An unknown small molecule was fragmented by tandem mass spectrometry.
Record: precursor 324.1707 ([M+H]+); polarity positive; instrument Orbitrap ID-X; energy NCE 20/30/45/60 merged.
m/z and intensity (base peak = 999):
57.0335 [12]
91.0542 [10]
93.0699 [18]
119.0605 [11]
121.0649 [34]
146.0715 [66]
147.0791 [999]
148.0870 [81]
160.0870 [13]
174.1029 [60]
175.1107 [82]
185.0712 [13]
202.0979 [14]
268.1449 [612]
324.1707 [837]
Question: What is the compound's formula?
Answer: C19H21N3O2
Question: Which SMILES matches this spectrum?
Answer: CCC(=O)N=c1n(C)c2ccccc2n1CCOc1ccccc1
